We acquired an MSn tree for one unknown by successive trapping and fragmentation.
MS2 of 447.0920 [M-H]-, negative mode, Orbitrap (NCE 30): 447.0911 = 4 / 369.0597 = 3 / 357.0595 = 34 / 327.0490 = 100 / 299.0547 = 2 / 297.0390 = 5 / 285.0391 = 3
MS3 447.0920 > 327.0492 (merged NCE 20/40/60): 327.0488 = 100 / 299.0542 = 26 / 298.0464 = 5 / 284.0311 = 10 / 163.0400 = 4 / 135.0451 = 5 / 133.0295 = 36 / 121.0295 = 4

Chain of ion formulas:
C21H19O11- -(C4H8O4)-> C17H11O7-
1. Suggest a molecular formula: C21H20O11
2. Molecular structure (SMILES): O=c1cc(-c2ccc(O)c(O)c2)oc2c(C3OC(CO)C(O)C(O)C3O)c(O)cc(O)c12
3. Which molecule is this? Orientin
